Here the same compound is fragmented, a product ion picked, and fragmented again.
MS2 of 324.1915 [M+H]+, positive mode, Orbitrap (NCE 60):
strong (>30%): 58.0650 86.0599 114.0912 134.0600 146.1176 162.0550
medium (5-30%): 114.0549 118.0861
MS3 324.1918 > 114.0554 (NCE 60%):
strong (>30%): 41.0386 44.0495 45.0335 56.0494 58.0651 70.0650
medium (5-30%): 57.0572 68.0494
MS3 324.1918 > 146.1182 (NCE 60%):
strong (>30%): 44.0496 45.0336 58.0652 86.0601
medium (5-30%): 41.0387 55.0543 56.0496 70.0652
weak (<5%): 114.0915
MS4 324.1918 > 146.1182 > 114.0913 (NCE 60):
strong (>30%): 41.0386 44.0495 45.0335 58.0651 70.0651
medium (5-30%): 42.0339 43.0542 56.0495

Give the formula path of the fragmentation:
C16H26N3O4+ -(C11H18N2O2)-> C5H8NO2+
C16H26N3O4+ -(C9H10N2O2)-> C7H16NO2+ -(CH4O)-> C6H12NO+
Formula: C16H25N3O4
Smiles: CCc1c(C(=O)N2CCOCC2CCOC)[nH]c(C)c1C(N)=O
